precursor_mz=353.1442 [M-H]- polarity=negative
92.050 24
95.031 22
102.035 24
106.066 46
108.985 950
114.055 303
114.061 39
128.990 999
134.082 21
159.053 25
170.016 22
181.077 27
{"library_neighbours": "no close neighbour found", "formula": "C18H24ClFN2O2", "fragments": "128.990 C6H3ClF-, 114.055 C5H8NO2-, 108.985 C6H2Cl-, 106.066 C7H8N-", "groups": "carboxylic acid; secondary amine; tertiary amine; benzene ring; pyrrolidine; aryl fluoride; aryl chloride", "smiles": "CC(C)N1CCC(NC(C(=O)O)C2CC2)C1c1ccc(Cl)c(F)c1", "name": "2-{[2-(4-chloro-3-fluorophenyl)-1-(propan-2-yl)pyrrolidin-3-yl]amino}-2-cyclopropylacetic acid", "instrument": "Bruker timsTOF Pro 2", "collision_energy": "60 eV", "ccs": "186.7"}
